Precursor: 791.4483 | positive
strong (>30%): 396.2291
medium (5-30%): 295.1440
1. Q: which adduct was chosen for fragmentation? [2M+H]+
2. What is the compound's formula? C23H29N3O3
3. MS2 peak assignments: 396.2291 C23H30N3O3+; 295.1440 C18H19N2O2+
4. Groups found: amide, tertiary amine, benzene ring, morpholine
5. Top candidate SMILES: CC(=O)Nc1cc(C(=O)NCc2cccc(CN3CCOC(C)C3)c2)ccc1C
6. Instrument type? Bruker timsTOF Pro 2
7. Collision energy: 20/40/60 eV combined
8. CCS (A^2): 268.3
